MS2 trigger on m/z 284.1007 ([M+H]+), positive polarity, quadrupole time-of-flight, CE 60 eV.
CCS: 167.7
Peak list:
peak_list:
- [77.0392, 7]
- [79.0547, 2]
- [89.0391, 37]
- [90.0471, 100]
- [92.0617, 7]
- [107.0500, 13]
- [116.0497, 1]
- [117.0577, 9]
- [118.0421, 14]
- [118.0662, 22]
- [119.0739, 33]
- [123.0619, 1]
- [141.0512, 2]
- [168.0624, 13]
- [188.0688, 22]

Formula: C13H12F3N3O
Name: 4-[(1H-pyrazol-1-yl)methyl]-N-(2,2,2-trifluoroethyl)benzamide
Smiles: O=C(NCC(F)(F)F)c1ccc(Cn2cccn2)cc1
